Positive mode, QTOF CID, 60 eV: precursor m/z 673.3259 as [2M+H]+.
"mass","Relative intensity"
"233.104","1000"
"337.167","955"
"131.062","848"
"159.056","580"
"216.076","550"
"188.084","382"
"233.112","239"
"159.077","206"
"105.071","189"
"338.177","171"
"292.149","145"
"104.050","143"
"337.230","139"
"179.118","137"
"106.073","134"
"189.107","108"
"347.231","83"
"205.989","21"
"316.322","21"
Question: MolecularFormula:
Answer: C19H20N4O2
Question: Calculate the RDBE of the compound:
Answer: 12
Question: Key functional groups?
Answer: amide, benzene ring, pyridine
Question: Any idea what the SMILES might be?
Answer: CC(c1ccccc1)N(CC(N)=O)C(=O)Cc1c[nH]c2ncccc12
